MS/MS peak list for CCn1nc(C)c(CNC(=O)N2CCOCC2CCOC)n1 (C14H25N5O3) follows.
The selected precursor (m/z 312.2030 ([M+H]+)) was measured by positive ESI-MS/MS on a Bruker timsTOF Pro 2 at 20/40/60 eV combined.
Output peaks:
146.119 100 [C7H16NO2+]; 124.088 73 [C6H10N3+]; 114.056 70 [C5H8NO2+]; 86.061 26 [C4H8NO+]; 312.203 16 [C14H26N5O3+]; 96.056 15 [C4H6N3+]; 114.092 13 [C6H12NO+]; 280.178 12 [C13H22N5O2+]; 172.098 11 [C8H14NO3+]; 118.087 6 [C5H12NO2+]; 167.094 5 [C7H11N4O+]; 144.066 3 [C6H10NO3+]
Collision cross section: 171.2
